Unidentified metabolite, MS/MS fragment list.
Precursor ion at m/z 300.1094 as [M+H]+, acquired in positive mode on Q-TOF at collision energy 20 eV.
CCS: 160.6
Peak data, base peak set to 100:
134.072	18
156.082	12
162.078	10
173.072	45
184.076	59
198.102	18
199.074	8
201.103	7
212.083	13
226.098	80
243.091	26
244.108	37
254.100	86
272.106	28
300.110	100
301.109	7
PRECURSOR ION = C14H14N5O3+
FORMULA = C14H13N5O3
GROUPS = carboxylic acid, lactam, benzene ring
SMILES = n1nnc2n1C1(CCC(=O)O)CCC(=O)N1c1ccccc1-2
